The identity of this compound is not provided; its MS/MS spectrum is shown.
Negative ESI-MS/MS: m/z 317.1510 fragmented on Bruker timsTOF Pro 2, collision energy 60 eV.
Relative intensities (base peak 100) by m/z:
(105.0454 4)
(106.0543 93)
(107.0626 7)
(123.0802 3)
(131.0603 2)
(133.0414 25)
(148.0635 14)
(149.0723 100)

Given [M-H]-, one obtains M = 317.1510 + 1.0073 = 318.1583 Da.
Mass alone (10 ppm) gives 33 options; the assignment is C17H22N2O4, error +1.0 ppm, RDBE 8.
Diagnostic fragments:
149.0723 C8H9N2O-, loss of C9H12O3
133.0414 C7H5N2O-, loss of C10H16O3
107.0626 C6H7N2-, loss of C11H14O4
106.0543 C6H6N2-, loss of C11H15O4
105.0454 C6H5N2-, loss of C11H16O4
Final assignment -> 1-{[(4-acetamidophenyl)carbamoyl]methyl}cyclohexane-1-carboxylic acid, C17H22N2O4, CC(=O)Nc1ccc(NC(=O)CC2(C(=O)O)CCCCC2)cc1
